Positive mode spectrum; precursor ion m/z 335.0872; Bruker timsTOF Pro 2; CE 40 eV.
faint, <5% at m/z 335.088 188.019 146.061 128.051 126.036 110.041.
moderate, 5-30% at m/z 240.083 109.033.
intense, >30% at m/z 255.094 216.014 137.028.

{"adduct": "[M+H]+", "formula": "C16H15FN2O3S", "smiles": "CS(=O)(=O)Nc1cc(C(=O)N2CCc3ccccc32)ccc1F"}
